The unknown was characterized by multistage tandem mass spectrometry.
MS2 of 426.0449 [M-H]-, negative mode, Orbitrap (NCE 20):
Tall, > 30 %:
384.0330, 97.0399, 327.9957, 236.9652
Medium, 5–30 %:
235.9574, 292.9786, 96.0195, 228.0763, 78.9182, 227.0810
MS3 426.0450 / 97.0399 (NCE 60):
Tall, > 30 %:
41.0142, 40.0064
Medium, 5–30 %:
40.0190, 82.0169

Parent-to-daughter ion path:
C20H17BrN3O3-, minus C16H12BrNO2 gives C4H5N2O-
Question: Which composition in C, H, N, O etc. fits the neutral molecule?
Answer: C20H18BrN3O3
Question: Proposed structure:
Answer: Cc1cc(NC(=O)C(Cc2ccccc2)NC(=O)c2cccc(Br)c2)no1
